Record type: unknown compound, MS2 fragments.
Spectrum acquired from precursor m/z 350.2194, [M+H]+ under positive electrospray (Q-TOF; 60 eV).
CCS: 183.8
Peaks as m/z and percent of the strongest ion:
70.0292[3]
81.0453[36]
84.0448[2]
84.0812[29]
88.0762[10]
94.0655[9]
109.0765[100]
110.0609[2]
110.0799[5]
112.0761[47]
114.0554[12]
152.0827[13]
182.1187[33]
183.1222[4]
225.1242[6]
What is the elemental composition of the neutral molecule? C17H27N5O3. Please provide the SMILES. O=C(NCCCn1cccn1)N1CCC(C(=O)N2CCOCC2)CC1. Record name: 4-(morpholine-4-carbonyl)-N-[3-(1H-pyrazol-1-yl)propyl]piperidine-1-carboxamide.
